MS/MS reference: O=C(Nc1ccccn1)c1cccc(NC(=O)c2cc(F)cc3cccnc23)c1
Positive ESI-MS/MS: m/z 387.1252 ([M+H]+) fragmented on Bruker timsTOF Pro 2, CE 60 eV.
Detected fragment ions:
126.035, 0.147;
146.041, 1.000;
174.036, 0.948;
221.072, 0.248;
237.083, 0.157;
247.068, 0.096;
264.069, 0.070;
265.078, 0.117
